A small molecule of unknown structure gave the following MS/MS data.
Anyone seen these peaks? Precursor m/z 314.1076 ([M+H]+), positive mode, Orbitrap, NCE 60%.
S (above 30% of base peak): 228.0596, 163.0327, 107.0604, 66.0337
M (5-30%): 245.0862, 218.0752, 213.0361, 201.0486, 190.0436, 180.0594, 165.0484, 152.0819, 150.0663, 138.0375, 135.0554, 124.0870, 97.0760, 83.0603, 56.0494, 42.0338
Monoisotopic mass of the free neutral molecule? 313.0997
Exercise: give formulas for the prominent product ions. 190.0436 C9H8N3S+; 180.0594 C8H10N3S+; 165.0484 C8H9N2S+; 163.0327 C8H7N2S+; 152.0819 C7H10N3O+; 124.0870 C6H10N3+; 107.0604 C6H7N2+; 83.0603 C4H7N2+
What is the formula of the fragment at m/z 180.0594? C8H10N3S+
Product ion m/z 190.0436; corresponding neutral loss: C6H8N2O
Which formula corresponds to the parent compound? C15H15N5OS
Functional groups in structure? aniline nitrogen, thiophene, pyrimidine
What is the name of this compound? 6-{5,6-dimethylthieno[2,3-d]pyrimidin-4-yl}-2-methyl-5H,6H,7H-pyrrolo[3,4-d]pyrimidin-4-ol
Any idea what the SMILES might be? Cc1nc2c(c(=O)[nH]1)CN(c1ncnc3sc(C)c(C)c13)C2
